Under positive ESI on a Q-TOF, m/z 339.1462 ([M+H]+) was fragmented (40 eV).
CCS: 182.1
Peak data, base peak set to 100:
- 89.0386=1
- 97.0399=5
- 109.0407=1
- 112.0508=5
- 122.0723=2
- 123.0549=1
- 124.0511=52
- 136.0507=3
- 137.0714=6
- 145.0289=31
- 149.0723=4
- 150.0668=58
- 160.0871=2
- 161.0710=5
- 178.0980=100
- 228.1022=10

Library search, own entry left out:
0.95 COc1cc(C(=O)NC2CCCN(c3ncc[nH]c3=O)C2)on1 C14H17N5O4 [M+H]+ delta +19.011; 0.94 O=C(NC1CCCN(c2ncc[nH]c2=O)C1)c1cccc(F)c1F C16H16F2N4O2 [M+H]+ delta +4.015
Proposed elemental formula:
C18H18N4O3
Best-matching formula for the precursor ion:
C18H19N4O3+
Determine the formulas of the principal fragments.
228.1022 C14H14NO2+, 178.0980 C9H12N3O+, 150.0668 C7H8N3O+, 145.0289 C9H5O2+, 124.0511 C5H6N3O+
In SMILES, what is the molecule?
O=C(NC1CCCN(c2ncc[nH]c2=O)C1)c1cc2ccccc2o1
